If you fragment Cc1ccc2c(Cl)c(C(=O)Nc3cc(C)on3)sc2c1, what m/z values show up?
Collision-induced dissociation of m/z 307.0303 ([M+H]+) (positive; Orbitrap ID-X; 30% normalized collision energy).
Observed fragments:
{125.034, 10.7}|{183.003, 9.5}|{208.982, 100.0}|{265.020, 3.5}|{307.030, 2.3}
